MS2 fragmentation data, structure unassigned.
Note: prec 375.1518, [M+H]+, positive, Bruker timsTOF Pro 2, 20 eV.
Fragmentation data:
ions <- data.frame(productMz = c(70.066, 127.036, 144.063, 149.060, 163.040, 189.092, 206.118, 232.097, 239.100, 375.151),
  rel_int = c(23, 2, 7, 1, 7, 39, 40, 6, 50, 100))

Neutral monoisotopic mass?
374.1442
Write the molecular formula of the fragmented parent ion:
C20H21F2N2O3+
Dominant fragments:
239.100 C12H13F2N2O+, 232.097 C13H14NO3+, 206.118 C12H16NO2+, 144.063 C7H8F2N+, 70.066 C4H8N+
Assignment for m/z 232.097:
C13H14NO3+
Neutral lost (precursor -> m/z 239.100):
C8H8O2
Diagnostic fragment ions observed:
70.066 = pyrrolinium (proline/pyrrolidine immonium)
Top-ranked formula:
C20H20F2N2O3
RDBE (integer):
11
functional_groups:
urea; benzene ring; pyrrolidine; aryl fluoride
Structure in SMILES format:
O=C(NCc1cc(F)ccc1F)N1CCCC1c1cccc2c1OCCO2
